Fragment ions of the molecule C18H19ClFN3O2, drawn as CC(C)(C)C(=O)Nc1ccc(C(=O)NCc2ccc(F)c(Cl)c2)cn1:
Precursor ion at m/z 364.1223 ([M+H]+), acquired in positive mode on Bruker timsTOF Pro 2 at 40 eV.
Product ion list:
peak	m/e	Relative	annotation
1	121.0405	19.5
2	123.0560	24.1
3	143.0066	86.4	C7H5ClF+
4	263.0384	31.1	C13H9ClFN2O+
5	280.0657	100.0	C13H12ClFN3O+
6	281.0606	30.9
7	290.0503	37.3	C14H10ClFN3O+
